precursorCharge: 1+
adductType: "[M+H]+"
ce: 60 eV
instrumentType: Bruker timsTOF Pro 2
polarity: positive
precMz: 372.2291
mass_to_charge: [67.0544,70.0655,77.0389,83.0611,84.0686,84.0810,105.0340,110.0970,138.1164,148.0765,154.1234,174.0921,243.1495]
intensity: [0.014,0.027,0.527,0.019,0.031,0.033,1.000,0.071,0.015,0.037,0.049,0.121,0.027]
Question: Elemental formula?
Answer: C21H29N3O3
Question: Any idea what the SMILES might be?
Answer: N1(C(=O)c2ccccc2)CCN(C2CCCN(C3CCOCC3)C2=O)CC1
